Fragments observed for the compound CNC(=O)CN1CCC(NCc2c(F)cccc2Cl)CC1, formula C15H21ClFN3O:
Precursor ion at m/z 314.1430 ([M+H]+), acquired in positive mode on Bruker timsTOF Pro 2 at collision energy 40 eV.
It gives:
- strong (above 30% of base peak): 96.0809 [C6H10N+]
- medium (5-30%): 84.0810 [C5H10N+], 101.0710 [C4H9N2O+], 124.0757 [C7H10NO+], 143.0059 [C7H5ClF+], 155.1182 [C8H15N2O+]
- weak (below 5%): 98.0965 [C6H12N+], 212.0635 [C11H12ClFN+]
Collision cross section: 167.2
